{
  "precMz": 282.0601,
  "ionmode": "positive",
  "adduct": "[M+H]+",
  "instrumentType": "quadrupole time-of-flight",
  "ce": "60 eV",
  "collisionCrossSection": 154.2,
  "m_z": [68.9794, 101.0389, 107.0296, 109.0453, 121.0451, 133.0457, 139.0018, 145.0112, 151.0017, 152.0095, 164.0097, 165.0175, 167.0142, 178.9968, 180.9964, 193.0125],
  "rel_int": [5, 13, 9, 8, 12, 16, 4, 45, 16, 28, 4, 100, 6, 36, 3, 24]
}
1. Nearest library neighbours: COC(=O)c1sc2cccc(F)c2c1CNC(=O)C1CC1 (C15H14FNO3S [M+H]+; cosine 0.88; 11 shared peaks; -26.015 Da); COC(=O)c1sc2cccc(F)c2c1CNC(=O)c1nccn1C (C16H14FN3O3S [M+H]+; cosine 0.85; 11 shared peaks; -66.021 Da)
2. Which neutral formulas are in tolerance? C7H12ClN5O5 (+0.5 ppm), C7H11F4NO6 (+2.0 ppm), C13H12FNO3S (+2.2 ppm); 37 CHNOPSFCl formulas within 10 ppm
3. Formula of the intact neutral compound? C13H12FNO3S
4. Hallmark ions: 109.0453 = fluorobenzyl
5. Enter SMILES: COC(=O)c1sc2cccc(F)c2c1CNC(C)=O
